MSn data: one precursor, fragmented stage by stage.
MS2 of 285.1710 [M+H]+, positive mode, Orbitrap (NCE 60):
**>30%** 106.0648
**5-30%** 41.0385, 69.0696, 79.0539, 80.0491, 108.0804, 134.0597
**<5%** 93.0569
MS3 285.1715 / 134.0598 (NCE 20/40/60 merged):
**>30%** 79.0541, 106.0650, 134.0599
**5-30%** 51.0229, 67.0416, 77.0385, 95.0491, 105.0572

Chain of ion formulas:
C16H21N4O+, minus C8H13N3 gives C8H8NO+
Formula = C16H20N4O
Smiles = CC(C1CC1)n1cc(NC(=O)c2cc[nH]c2C2CC2)cn1
